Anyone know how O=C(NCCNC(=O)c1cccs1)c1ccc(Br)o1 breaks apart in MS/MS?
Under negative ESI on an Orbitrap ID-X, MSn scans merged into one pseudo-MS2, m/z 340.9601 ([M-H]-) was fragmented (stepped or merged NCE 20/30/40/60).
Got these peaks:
41.9982 ... 1.00 = CNO-,
78.9184 ... 0.97 = Br-,
340.9590 ... 0.41 = C12H10BrN2O3S-,
195.0226 ... 0.41 = C8H7N2O2S-,
256.9556 ... 0.13 = C8H6BrN2O3-,
82.9957 ... 0.11 = C4H3S-
